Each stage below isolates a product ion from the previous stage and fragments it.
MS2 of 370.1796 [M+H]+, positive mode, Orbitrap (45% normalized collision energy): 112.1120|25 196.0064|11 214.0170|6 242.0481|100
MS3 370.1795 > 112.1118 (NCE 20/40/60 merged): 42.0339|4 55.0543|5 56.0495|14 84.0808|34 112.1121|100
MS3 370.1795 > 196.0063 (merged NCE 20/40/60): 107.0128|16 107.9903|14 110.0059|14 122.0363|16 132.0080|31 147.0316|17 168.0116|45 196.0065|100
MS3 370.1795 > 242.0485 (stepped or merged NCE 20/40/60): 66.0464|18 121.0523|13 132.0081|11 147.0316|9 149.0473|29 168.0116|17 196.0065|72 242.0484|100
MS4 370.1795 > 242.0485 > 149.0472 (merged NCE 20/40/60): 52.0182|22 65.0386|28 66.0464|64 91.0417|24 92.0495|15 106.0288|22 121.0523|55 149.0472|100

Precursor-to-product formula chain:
C17H28N3O4S+ -(C10H14N2O4S)-> C7H14N+
C17H28N3O4S+ -(C9H22N2O)-> C8H6NO3S+
C17H28N3O4S+ -(C7H16N2)-> C10H12NO4S+ -(C2H5O2S)-> C8H7NO2+
Q: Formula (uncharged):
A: C17H27N3O4S
Q: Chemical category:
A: Benzene and substituted derivatives / Benzoic acids and derivatives
Q: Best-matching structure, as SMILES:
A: CCN1CCCC1CNC(=O)c1cc(S(=O)(=O)CC)c(N)cc1OC
Q: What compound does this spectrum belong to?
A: amisulpride
